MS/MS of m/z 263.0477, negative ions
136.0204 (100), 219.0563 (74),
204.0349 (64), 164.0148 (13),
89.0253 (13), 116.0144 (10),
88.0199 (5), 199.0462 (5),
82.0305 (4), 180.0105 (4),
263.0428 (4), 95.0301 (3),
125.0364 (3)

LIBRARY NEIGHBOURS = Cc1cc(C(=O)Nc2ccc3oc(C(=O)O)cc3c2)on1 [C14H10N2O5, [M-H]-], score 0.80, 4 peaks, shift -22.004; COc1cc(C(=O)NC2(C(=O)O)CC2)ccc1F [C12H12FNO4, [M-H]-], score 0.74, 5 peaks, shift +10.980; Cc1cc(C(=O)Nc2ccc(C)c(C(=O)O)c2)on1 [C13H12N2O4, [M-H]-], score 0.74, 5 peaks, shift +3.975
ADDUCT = [M-H]-
CANDIDATE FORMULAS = C12H9FN2O4 (+1.3 ppm), C9H13ClF4O2 (+3.6 ppm), C13H5FN6 (-3.8 ppm), C11H14ClFO4 (-5.6 ppm), C13H10F2N2S (+6.4 ppm); 40 CHNOPSFCl formulas within 10 ppm
FORMULA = C12H9FN2O4
FRAGMENTS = 219.0563 C11H8FN2O2-; 204.0349 C10H5FN2O2-; 136.0204 C7H3FNO-
NEUTRAL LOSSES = CO2 (carbon dioxide) to 219.0563
SMILES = Cc1cc(C(=O)Nc2ccc(F)c(C(=O)O)c2)on1
INSTRUMENT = Bruker timsTOF Pro 2
COLLISION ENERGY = stepped 20/40/60 eV
CCS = 163.3
